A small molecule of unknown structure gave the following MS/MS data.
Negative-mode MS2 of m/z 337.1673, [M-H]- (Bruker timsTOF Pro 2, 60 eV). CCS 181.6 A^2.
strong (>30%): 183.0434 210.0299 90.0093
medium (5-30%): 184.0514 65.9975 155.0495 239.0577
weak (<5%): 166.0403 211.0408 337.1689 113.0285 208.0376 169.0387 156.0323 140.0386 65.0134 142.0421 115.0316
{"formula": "C19H22N4O2", "smiles": "c1[nH]n2c(nc(=O)c3ccccc32)c1C(=O)N1CCCC(CC)CC1", "name": "3-(4-ethylazepane-1-carbonyl)-1H,5H-pyrazolo[1,5-a]quinazolin-5-one"}
